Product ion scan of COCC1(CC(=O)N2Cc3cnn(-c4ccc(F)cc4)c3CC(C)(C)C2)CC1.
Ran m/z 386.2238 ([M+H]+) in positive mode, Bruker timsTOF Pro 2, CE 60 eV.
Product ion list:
tall (>30%): [162.072 / 172.056 / 174.059 / 189.083]
medium (5-30%): [115.055 / 135.048 / 136.056 / 142.065 / 145.045 / 148.056 / 161.064 / 169.077 / 188.075]
